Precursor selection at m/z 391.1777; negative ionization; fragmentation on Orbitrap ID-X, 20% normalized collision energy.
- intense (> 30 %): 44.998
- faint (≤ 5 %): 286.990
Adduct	[M+HCOO]-
Formula	C21H22N4O
Groups	amide, benzene ring, imidazole, pyrimidine
Smiles	Cc1ccccc1C1CC(N(C(=O)c2cnc3nccn3c2)C2CC2)C1
